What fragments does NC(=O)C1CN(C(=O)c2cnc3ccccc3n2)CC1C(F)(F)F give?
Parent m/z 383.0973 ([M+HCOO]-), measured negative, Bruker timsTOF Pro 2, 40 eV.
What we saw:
+++ [30-100%]	96.0250 116.0320 172.0513 277.0729
++ [5-30%]	92.0138 129.0459 234.0670 249.0781
Collision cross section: 180.7
